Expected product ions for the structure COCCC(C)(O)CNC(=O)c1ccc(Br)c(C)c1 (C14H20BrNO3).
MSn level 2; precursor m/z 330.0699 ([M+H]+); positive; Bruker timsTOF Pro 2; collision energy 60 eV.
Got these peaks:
**dominant [above 30% of base peak]** 89.0396, 90.0471, 168.9655
**intermediate [5-30%]** 196.9604
Ion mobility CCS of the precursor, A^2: 170.1
